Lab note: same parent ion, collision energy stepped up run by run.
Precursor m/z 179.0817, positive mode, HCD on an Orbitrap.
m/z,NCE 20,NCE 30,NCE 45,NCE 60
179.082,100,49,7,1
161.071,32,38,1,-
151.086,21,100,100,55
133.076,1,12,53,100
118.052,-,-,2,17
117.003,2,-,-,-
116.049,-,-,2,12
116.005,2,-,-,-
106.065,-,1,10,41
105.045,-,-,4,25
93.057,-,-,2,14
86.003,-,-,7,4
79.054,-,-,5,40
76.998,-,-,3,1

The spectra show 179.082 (C9H11N2O2+) as the strongest signal at low energy, with 133.076 (C8H9N2+) taking its place at high energy.
Adduct: [M+H]+
Fragments: 161.071 C9H9N2O+; 151.086 C8H11N2O+; 133.076 C8H9N2+; 118.052 C7H6N2+; 116.049 C8H6N+; 106.065 C7H8N+; 105.045 C6H5N2+; 93.057 C6H7N+
Formula: C9H10N2O2
Smiles: O=C(O)c1ccc2c(n1)CCCN2
